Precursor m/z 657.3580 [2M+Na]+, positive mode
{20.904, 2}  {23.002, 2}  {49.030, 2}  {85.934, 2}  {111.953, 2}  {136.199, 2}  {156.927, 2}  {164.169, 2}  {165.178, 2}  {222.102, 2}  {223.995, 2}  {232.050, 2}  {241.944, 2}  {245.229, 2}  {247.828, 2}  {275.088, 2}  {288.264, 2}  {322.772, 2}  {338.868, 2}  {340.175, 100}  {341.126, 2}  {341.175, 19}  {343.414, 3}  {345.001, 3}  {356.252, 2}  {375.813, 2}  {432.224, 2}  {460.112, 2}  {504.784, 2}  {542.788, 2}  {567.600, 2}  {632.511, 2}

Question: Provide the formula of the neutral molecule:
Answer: C16H23N5O2
Question: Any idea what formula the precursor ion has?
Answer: C32H46N10NaO4+
Question: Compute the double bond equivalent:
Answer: 8
Question: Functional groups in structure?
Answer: amide, methoxy, tertiary amine, pyrrolidine, pyrazole
Question: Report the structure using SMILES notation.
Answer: C1C(OC)CCN1Cc1cn(C)nc1C(=O)NCc1ccc[nH]1
Question: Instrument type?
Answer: Bruker timsTOF Pro 2
Question: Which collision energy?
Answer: 20/40/60 eV combined
